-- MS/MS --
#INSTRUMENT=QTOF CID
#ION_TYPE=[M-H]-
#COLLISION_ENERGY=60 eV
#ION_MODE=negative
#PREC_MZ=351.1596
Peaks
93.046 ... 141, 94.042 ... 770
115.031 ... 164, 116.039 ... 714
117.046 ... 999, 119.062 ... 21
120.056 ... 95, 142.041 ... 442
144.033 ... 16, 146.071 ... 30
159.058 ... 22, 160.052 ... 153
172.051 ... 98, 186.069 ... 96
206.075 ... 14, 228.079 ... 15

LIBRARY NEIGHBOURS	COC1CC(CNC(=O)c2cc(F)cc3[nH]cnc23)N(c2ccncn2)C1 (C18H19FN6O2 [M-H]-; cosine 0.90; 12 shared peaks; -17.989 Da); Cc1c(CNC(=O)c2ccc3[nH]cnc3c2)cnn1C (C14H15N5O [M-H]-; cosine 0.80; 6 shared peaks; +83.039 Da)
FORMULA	C18H20N6O2
GROUPS	amide, methoxy, benzene ring, pyrrolidine, imidazole, pyrimidine
SMILES	COC1CC(CNC(=O)c2cccc3[nH]cnc23)N(c2ccncn2)C1
